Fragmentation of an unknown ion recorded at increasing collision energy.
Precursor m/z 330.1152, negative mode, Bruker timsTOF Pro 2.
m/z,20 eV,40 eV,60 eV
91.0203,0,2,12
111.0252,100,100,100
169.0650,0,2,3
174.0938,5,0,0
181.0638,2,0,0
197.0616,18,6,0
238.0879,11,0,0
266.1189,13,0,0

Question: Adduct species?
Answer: [M-H]-
Question: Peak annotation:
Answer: 266.1189 C17H16NO2-; 238.0879 C15H12NO2-; 197.0616 C10H10FO3-; 111.0252 C6H4FO-
Question: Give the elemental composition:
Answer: C18H18FNO4
Question: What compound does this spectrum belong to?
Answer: 4-[2-(2-fluorophenoxy)ethyl]-2,3,4,5-tetrahydro-1,4-benzoxazepine-5-carboxylic acid
Question: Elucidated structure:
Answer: O=C(O)C1c2ccccc2OCCN1CCOc1ccccc1F
